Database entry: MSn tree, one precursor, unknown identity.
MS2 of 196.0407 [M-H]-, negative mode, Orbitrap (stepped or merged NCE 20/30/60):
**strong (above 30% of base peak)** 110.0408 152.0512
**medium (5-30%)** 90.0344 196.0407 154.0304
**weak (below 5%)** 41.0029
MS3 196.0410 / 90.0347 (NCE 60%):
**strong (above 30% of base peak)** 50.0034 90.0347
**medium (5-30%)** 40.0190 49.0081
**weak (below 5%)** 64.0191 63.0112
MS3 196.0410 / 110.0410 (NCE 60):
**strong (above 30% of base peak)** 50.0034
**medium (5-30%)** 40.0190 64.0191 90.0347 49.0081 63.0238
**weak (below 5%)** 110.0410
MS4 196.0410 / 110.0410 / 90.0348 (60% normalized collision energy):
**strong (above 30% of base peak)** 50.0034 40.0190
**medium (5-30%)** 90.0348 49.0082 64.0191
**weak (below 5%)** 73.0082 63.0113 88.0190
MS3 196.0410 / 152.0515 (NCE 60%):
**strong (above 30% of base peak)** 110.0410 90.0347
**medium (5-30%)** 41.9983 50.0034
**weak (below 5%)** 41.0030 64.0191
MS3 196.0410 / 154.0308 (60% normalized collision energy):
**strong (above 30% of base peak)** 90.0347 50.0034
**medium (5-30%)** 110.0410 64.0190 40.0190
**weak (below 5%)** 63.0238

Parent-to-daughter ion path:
C9H7FNO3-, minus C3H3FO3 gives C6H4N-
C9H7FNO3-, minus C3H2O3 gives C6H5FN-, minus FH gives C6H4N-
C9H7FNO3-, minus CO2 gives C8H7FNO-
C9H7FNO3-, minus C2H2O gives C7H5FNO2-
1. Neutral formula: C9H8FNO3
2. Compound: 2-Acetamido-4-fluorobenzoic acid
3. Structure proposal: CC(=O)Nc1cc(F)ccc1C(=O)O
